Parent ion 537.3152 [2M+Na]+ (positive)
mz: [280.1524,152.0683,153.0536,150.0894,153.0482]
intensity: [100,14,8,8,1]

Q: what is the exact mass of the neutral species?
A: 257.1627
Q: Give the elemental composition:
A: C13H23NO4
Q: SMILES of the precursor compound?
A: CC(C)(NC(=O)COCC1CC1)C(C)(C)C(=O)O
Q: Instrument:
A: Bruker timsTOF Pro 2
Q: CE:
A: 40 eV
Q: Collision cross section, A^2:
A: 231.6
